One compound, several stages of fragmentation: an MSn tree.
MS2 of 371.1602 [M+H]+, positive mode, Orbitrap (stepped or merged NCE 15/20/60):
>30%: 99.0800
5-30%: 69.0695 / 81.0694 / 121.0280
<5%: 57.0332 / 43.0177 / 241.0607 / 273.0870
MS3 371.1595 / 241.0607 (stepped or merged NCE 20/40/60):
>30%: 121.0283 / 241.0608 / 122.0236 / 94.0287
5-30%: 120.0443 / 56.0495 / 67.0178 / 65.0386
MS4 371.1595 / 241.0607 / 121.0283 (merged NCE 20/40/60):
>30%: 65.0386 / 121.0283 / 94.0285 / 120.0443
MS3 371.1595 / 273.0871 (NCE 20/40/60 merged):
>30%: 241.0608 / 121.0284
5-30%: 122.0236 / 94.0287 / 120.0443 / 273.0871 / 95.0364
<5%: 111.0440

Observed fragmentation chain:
C20H23N2O5+, minus C7H14O2 gives C13H9N2O3+, minus C6H4N2O gives C7H5O2+
C20H23N2O5+, minus C6H10O gives C14H13N2O4+
{"formula": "C20H22N2O5", "smiles": "COC(=O)c1ccc(NC(=O)c2ccnc(OCC3CCOCC3)c2)cc1"}
